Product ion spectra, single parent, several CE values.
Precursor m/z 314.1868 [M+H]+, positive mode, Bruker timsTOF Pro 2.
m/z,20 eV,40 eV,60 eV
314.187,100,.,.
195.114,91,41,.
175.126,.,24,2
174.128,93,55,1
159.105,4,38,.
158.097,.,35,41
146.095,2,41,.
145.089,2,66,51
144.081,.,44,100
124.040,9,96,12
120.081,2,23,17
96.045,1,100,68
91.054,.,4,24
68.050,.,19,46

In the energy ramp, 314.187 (C18H24N3O2+) starts as the base peak and 144.081 (C10H10N+) ends as it.
{"formula": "C18H23N3O2", "smiles": "CCC1CN(C)c2ccccc2CN1C(=O)c1oc(C)nc1C"}
